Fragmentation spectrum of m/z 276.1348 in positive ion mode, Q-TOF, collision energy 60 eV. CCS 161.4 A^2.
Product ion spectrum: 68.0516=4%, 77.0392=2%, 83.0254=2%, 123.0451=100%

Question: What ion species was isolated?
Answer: [M+H]+
Question: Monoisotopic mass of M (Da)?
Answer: 275.1270
Question: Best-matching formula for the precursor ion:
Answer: C14H18N3O3+
Question: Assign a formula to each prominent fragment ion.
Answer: 123.0451 C7H7O2+
Question: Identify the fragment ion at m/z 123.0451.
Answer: C7H7O2+
Question: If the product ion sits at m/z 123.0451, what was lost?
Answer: C7H11N3O
Question: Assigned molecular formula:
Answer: C14H17N3O3
Question: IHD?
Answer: 8
Question: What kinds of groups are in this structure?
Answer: amide, pyrrolidine, furan
Question: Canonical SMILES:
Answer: Cc1noc(C2CCN(C(=O)c3oc(C)cc3C)C2)n1
